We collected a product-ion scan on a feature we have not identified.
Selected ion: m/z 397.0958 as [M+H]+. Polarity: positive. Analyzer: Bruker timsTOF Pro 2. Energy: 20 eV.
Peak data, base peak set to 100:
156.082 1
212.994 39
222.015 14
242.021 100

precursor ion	C17H16F3N4O2S+
fragments	212.994 C5H4F3N2O2S+
formula	C17H15F3N4O2S
smiles	Cn1cc(S(=O)(=O)N2CC=C(c3ccc(C#N)cc3)CC2)c(C(F)(F)F)n1
name	4-(1-{[1-methyl-3-(trifluoromethyl)-1H-pyrazol-4-yl]sulfonyl}-1,2,3,6-tetrahydropyridin-4-yl)benzonitrile
